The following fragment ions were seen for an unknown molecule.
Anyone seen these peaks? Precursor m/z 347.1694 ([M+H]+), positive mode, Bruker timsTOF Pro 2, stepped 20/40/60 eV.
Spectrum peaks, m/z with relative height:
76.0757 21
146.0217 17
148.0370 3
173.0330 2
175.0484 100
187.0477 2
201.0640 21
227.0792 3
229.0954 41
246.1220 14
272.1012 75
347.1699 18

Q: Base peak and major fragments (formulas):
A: 272.1012 C12H13F3N3O+; 229.0954 C11H12F3N2+; 201.0640 C9H8F3N2+; 175.0484 C7H6F3N2+; 76.0757 C3H10NO+
Q: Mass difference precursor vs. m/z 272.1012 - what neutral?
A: C3H9NO
Q: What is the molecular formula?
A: C15H21F3N4O2
Q: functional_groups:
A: alcohol; aniline nitrogen; urea; pyridine; piperidine; trifluoromethyl
Q: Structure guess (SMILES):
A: CC(CO)NC(=O)NC1CCN(c2ccc(C(F)(F)F)cn2)CC1
